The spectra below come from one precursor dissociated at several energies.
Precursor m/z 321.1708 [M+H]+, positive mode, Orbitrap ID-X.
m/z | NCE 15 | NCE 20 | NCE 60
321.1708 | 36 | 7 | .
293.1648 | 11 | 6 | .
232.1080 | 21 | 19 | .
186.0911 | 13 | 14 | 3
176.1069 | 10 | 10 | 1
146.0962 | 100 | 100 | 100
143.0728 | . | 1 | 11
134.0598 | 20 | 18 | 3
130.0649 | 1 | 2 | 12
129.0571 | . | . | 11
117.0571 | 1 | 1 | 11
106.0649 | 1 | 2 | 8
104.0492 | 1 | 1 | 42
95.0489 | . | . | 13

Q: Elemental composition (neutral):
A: C19H20N4O
Q: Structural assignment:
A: c1(-n2nnc(C(=O)N(C)c3ccccc3)c2CCC)ccccc1
Q: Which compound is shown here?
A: N-methyl-N,1-diphenyl-5-propyl-1H-1,2,3-triazole-4-carboxamide
